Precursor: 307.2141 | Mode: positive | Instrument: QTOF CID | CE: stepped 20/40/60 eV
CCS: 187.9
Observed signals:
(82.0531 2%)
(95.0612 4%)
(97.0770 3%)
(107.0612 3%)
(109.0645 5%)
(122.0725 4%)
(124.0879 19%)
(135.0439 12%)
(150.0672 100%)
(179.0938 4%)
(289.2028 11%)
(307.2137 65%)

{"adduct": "[M+H]+", "formula": "C16H26N4O2", "smiles": "CCc1ncc(NC(=O)NCC2CC(C)(C)OC2(C)C)cn1"}
